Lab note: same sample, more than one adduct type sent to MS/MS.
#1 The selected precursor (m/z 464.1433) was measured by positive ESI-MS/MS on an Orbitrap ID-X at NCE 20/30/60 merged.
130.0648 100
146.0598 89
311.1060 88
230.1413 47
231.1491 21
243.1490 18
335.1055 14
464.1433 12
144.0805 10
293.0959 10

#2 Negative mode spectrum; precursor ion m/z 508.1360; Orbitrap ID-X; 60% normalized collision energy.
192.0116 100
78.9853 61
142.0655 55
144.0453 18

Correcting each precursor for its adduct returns 463.1360 from 464.1433 as [M+H]+, 463.1378 from 508.1360 as [M+HCOO]-.
- Elemental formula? C22H23F2N3O4S
- Main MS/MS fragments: from the [M+HCOO]- precursor, 78.9853 CH3O2S-
- What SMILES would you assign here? CCN(CC)C(=O)Cn1cc(S(=O)(=O)CC(=O)Nc2ccc(F)cc2F)c2ccccc21
